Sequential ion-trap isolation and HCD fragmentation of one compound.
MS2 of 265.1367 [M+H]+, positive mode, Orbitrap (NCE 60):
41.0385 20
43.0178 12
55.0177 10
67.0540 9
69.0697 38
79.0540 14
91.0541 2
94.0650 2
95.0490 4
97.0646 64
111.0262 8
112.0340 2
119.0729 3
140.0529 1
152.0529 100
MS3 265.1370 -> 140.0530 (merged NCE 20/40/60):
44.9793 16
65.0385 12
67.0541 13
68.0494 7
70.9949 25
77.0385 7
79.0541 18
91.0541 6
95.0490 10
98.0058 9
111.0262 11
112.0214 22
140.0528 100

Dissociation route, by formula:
C14H21N2OS+ -(C7H11NO)-> C7H10NS+
MolecularFormula:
C14H20N2OS
Identify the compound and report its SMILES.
CC1(C)CC1C(=O)NCc1nc2c(s1)CCCC2
